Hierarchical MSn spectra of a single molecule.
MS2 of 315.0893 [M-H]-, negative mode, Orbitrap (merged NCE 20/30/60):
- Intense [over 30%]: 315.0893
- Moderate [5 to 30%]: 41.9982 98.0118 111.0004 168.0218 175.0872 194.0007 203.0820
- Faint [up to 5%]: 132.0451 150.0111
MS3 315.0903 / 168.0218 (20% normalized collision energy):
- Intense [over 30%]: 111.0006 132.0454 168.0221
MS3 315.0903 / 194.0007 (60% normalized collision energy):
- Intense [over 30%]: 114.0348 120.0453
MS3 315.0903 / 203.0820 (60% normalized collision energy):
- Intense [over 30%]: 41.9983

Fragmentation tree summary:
C17H16ClN2O2-, minus C9H9NO gives C8H7ClNO-
C17H16ClN2O2-, minus C8H11N gives C9H5ClNO2-
C17H16ClN2O2-, minus C6H5Cl gives C11H11N2O2-
Question: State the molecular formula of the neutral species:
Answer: C17H17ClN2O2
Question: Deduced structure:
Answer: c1ccc(Cl)cc1C(=O)NCC(=O)NC(C)c1ccccc1
